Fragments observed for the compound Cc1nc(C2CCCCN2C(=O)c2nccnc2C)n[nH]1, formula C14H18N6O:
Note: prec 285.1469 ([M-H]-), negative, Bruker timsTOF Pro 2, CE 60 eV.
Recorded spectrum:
mass/charge  RelativeIntensity
121.065  100
132.056  66
148.089  40
96.057  27
77.040  20
146.073  17
109.041  15
94.030  13
132.061  12
122.073  11
79.054  11
131.050  11
108.056  11
91.030  8
134.071  7
149.073  4
